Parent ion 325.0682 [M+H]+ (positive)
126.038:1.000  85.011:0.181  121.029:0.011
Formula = C14H16N2O3S2
Fragments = 126.038 C6H8NS+
Rdbe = 8
Smiles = Cc1nc(C(C)NC(=O)c2ccc(S(C)(=O)=O)cc2)cs1
Name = 4-methanesulfonyl-N-[1-(2-methyl-1,3-thiazol-4-yl)ethyl]benzamide
Instrument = Bruker timsTOF Pro 2
Collision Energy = 40 eV
Ccs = 181.9
